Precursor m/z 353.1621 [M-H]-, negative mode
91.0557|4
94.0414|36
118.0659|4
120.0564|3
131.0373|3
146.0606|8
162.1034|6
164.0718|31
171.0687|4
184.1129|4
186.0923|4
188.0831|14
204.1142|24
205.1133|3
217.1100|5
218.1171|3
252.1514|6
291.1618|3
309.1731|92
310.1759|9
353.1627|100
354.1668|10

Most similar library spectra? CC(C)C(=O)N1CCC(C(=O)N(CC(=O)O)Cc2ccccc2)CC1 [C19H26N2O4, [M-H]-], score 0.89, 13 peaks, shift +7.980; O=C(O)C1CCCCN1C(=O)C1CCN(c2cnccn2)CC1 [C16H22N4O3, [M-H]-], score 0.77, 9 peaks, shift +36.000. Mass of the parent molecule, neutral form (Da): 354.1692. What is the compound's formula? C19H22N4O3. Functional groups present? carboxylic acid; amide; benzene ring; piperidine. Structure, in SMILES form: C1CN(c2cnccn2)CCC1C(=O)N(CC(=O)O)Cc1ccccc1. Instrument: Bruker timsTOF Pro 2. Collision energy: stepped 20/40/60 eV. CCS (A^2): 194.0.
